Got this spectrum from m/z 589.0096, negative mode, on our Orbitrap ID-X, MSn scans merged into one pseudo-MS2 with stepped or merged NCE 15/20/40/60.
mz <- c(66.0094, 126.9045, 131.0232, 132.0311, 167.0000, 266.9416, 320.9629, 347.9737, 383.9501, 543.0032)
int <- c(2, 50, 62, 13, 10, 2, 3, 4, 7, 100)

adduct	[M+HCOO]-
formula	C18H18ClIN6O4
fragments	543.0032 C18H17ClIN6O4-; 132.0311 C5H2N5-; 131.0232 C5HN5-; 126.9045 I-
rdbe	12
name	2-Cl-IB-Meca
smiles	CNC(=O)C1OC(n2cnc3c(NCc4cccc(I)c4)nc(Cl)nc32)C(O)C1O
